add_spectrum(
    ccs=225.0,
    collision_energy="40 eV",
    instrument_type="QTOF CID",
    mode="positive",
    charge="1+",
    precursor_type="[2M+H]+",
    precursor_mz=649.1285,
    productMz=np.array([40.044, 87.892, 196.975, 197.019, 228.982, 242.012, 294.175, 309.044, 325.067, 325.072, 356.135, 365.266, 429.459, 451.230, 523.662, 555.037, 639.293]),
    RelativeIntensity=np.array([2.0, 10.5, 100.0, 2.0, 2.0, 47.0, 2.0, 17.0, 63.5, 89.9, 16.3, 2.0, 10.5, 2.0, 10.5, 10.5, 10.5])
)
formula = C14H16N2O3S2
